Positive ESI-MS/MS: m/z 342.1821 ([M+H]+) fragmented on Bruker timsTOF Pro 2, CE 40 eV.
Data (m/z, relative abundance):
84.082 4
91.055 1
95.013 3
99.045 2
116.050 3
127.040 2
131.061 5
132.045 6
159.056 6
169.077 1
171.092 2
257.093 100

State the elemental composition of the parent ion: C19H24N3O3+. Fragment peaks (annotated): 257.093 C14H13N2O3+; 159.056 C9H7N2O+; 131.061 C8H7N2+; 84.082 C5H10N+. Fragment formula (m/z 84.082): C5H10N+. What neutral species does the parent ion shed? C5H11N (piperidine) to 257.093. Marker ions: 84.082 = tetrahydropyridinium (piperidine type). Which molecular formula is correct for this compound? C19H23N3O3. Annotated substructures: ester, methoxy, tertiary amine, benzene ring, piperidine. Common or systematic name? methyl (1S,2R)-2-(3-{3-[(piperidin-1-yl)methyl]phenyl}-1,2,4-oxadiazol-5-yl)cyclopropane-1-carboxylate. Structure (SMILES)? O(C)C(=O)C1CC1c1nc(-c2cccc(CN3CCCCC3)c2)no1.
